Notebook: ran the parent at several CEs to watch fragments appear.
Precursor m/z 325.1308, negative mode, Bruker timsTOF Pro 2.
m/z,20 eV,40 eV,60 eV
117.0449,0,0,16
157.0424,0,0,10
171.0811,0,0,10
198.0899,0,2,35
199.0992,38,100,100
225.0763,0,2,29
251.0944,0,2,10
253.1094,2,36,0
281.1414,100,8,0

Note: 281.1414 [C16H17N4O-] is the top peak at low CE, replaced by 199.0992 [C11H11N4-] once the energy is high.
ADDUCT	[M-H]-
FRAGMENTS	281.1414 C16H17N4O-, 253.1094 C14H13N4O-, 251.0944 C14H11N4O-, 225.0763 C12H9N4O-, 199.0992 C11H11N4-
FORMULA	C17H18N4O3
SMILES	O=C(O)C1(C(=O)Nc2cccc(-c3nc(C4CC4)n[nH]3)c2)CCC1
